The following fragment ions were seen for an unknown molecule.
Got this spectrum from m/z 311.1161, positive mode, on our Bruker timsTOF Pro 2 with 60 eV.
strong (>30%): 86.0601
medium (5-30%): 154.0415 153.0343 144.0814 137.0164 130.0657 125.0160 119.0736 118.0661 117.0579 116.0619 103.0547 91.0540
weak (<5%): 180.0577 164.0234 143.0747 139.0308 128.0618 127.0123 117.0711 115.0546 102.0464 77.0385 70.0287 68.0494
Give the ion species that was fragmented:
[M+H]+
Theoretical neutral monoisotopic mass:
310.1084
What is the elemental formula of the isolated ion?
C15H20ClN2O3+
Product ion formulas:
144.0814 C10H10N+, 130.0657 C9H8N+, 125.0160 C7H6Cl+, 119.0736 C8H9N+, 118.0661 C8H8N+, 103.0547 C8H7+, 91.0540 C7H7+, 86.0601 C4H8NO+
What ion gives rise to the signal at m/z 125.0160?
C7H6Cl+
Neutral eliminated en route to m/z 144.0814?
C5H10ClNO3
Informative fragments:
125.0160 = chlorobenzyl, 91.0540 = benzyl/tropylium
Neutral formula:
C15H19ClN2O3
What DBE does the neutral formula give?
7
Structural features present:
amide; secondary amine; benzene ring; morpholine; aryl chloride
SMILES:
O=C(C1CNCCO1)N1CCOC(c2ccccc2Cl)C1
Name:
2-(2-chlorophenyl)-4-(morpholine-2-carbonyl)morpholine
